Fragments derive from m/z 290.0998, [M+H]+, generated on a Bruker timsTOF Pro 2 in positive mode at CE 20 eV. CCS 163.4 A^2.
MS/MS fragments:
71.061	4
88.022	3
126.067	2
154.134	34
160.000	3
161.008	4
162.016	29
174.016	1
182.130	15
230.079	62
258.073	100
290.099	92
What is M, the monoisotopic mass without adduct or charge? 289.0919. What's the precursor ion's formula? C11H20N3O2S2+. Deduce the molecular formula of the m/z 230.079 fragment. C9H16N3S2+. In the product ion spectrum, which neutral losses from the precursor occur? CH4O (methanol) to 258.073. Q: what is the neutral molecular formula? C11H19N3O2S2. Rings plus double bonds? 4. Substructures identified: ester, methoxy, aniline nitrogen, thioether. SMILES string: COC(=O)C(CC(C)C)Sc1nnc(N(C)C)s1. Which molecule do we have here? methyl 2-{[5-(dimethylamino)-1,3,4-thiadiazol-2-yl]sulfanyl}-4-methylpentanoate.
